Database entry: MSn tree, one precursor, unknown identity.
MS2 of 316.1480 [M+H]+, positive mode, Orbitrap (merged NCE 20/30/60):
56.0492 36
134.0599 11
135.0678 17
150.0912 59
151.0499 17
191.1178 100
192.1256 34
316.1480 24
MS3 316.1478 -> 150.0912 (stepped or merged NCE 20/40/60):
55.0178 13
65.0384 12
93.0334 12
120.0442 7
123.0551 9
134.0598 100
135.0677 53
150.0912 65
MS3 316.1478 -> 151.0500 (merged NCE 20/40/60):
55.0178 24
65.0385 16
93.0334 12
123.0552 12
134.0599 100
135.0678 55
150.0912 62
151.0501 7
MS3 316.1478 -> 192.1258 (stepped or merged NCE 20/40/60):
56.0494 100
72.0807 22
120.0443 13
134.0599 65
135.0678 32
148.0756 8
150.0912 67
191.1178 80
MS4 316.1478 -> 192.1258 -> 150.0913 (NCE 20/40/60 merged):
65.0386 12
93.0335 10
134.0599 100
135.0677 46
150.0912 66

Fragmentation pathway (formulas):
C17H22N3OS+ -(C8H10N2S)-> C9H12NO+
C17H22N3OS+ -(C6H6NS)-> C11H16N2O+ -(C2H4N)-> C9H12NO+
1. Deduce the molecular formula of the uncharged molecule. C17H21N3OS
2. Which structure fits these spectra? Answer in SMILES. COc1ccccc1N1CCN(N=C(C)c2cccs2)CC1
3. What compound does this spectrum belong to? 4-(2-methoxyphenyl)-N-[1-(2-thienyl)ethylidene]-1-piperazinamine
